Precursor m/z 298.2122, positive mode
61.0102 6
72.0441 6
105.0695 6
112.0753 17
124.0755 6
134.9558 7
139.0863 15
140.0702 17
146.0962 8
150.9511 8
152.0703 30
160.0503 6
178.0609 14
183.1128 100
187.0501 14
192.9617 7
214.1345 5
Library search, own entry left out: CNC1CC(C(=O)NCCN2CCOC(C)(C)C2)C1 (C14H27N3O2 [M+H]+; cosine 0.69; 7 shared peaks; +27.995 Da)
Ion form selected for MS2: [M+H]+
Molecule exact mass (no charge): 297.2052
Which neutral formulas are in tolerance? C15H27N3O3 (-1.1 ppm), C8H27N9OS (-3.4 ppm), C12H28FN3O4 (-4.9 ppm); 8 CHNOPSFCl formulas within 5 ppm
MolecularFormula: C15H27N3O3
Which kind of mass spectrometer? Orbitrap ID-X
Collision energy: NCE 45
